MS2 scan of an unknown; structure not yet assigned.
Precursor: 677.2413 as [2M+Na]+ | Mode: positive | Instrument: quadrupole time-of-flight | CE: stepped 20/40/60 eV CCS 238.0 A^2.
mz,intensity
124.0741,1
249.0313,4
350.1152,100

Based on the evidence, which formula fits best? C14H21N3O4S
Enter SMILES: CNS(=O)(=O)c1ccc(CNC(=O)N(CCO)C2CC2)cc1
